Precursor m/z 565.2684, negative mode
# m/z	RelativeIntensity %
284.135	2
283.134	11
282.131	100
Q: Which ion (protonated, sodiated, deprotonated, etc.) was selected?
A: [2M-H]-
Q: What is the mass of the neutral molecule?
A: 283.1384
Q: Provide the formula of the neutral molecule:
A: C15H19F2NO2
Q: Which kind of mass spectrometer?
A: Bruker timsTOF Pro 2
Q: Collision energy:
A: 20 eV
Q: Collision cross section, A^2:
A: 239.3
